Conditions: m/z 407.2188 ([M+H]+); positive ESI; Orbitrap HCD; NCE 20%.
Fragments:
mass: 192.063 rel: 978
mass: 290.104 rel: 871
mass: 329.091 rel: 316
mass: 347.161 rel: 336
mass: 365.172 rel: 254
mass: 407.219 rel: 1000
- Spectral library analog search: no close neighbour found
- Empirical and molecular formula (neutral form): C22H26N6O2
- Determine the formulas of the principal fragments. 365.172 C19H21N6O2+, 347.161 C19H19N6O+, 290.104 C16H12N5O+
- Predicted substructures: amide; benzene ring; pyrazole
- Structure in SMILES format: CC(C)OCCCNC(=O)CCc1nnc2c3cc(-c4ccccc4)nn3ccn12
